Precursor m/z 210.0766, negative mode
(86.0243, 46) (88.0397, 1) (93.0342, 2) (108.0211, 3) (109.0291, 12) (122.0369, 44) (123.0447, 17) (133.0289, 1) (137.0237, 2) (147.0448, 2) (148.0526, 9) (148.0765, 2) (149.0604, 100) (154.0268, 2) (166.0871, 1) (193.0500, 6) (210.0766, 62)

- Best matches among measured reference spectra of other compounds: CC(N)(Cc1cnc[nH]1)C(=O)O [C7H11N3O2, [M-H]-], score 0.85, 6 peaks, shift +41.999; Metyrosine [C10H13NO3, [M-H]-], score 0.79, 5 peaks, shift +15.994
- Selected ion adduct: [M-H]-
- Formulas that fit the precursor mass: C8H15F2NOS (-1.7 ppm), C10H13NO4 (-2.8 ppm), C11H14FNS (+3.7 ppm); 4 CHNOPSFCl formulas within 5 ppm
- Neutral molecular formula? C10H13NO4
- Report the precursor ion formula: C10H12NO4-
- So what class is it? Phenylpropanoic acids
- Title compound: methyldopa
- Can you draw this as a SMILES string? c1c(CC(C)(N)C(=O)O)ccc(O)c1O
- MS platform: Orbitrap ID-X
- Energy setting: NCE 20/30/60 merged
